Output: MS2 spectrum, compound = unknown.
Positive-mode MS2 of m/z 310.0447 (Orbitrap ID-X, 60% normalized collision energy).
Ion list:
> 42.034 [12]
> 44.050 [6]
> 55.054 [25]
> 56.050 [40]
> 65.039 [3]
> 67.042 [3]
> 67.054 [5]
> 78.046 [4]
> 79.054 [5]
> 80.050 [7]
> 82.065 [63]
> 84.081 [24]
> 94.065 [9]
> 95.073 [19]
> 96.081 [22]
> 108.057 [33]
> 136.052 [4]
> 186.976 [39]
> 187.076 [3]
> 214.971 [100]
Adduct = [M+H]+
Formula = C14H16BrNO2
Smiles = COc1cc(Br)c2oc(C3CCNCC3)cc2c1
Name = Brofaromine
